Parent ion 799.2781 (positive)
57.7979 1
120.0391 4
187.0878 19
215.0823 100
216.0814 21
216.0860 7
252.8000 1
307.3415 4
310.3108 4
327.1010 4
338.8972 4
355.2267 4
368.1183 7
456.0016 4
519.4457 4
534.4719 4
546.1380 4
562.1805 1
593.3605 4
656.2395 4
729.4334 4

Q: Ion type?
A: [2M+H]+
Q: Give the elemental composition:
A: C21H22ClN3O3
Q: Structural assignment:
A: COc1ccccc1-c1nn(C)cc1C(=O)NCC(OC)c1ccccc1Cl
Q: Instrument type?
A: Bruker timsTOF Pro 2
Q: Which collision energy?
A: 60 eV
Q: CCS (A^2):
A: 261.1
